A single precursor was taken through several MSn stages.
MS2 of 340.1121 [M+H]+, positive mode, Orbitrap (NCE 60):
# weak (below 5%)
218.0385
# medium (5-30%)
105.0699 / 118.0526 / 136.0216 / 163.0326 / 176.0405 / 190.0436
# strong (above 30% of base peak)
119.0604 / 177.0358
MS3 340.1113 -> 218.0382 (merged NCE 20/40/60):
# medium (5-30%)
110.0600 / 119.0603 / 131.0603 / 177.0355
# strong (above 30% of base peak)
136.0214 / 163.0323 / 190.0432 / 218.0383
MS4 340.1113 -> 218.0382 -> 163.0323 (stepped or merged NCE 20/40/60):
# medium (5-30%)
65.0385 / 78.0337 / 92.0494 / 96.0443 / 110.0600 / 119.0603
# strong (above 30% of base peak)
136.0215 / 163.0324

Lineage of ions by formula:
C18H18N3O2S+ -(C8H10O)-> C10H8N3OS+ -(C2HNO)-> C8H7N2S+
Based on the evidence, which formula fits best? C18H17N3O2S
Proposed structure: Cc1ccc(OCC(=O)Nc2ncc(-c3ccccn3)s2)c(C)c1
